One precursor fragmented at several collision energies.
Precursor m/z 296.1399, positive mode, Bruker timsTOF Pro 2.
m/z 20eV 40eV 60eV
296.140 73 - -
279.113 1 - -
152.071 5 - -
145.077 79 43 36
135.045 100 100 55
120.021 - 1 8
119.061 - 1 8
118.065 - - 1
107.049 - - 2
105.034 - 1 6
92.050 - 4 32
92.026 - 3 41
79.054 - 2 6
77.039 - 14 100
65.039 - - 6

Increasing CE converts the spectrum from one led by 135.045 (C8H7O2+) to one led by 77.039 (C6H5+).
1. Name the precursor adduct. [M+H]+
2. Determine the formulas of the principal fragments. 145.077 C9H9N2+; 135.045 C8H7O2+; 92.050 C6H6N+; 77.039 C6H5+
3. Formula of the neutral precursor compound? C17H17N3O2
4. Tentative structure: COc1ccccc1C(=O)NC(C)c1nc2ccccc2[nH]1
